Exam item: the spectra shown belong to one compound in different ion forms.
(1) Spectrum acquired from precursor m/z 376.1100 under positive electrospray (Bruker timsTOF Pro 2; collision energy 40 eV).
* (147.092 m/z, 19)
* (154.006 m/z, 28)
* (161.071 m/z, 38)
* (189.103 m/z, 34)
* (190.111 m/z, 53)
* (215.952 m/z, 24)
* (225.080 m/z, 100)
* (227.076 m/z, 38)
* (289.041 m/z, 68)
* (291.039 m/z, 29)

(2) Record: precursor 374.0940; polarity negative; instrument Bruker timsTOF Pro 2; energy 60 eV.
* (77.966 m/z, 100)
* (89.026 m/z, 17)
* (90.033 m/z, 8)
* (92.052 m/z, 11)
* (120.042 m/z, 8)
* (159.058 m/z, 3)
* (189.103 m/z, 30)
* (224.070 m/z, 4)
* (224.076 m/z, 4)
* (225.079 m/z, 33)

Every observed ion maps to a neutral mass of 375.1027 from 376.1100 as [M+H]+; 375.1013 from 374.0940 as [M-H]-.
FORMULA	C15H22ClN3O4S
FRAGMENTS	from the [M+H]+ precursor, 289.041 C11H14ClN2O3S+; 225.080 C11H14ClN2O+; 189.103 C11H13N2O+; 161.071 C9H9N2O+; 154.006 C7H5ClNO+
SMILES	CCN(CC)C(=O)c1ccc(NS(=O)(=O)N2CC(OC)C2)cc1Cl
